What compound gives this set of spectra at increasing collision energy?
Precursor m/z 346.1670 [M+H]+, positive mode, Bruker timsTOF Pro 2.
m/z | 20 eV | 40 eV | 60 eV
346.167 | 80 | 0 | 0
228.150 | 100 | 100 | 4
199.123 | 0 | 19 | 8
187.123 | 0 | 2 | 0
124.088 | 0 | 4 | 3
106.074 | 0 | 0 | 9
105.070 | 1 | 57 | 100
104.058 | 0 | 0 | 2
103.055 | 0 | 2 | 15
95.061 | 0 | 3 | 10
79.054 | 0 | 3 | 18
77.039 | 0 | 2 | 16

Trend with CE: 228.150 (C14H18N3+) dominant early, 105.070 (C8H9+) dominant late.
Fragments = 228.150 C14H18N3+; 199.123 C13H15N2+; 105.070 C8H9+; 103.055 C8H7+; 79.054 C6H7+; 77.039 C6H5+
Formula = C20H19N5O
Smiles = N#Cc1c[nH]c(C(=O)N2CCc3c(ncn3CCc3ccccc3)C2)c1
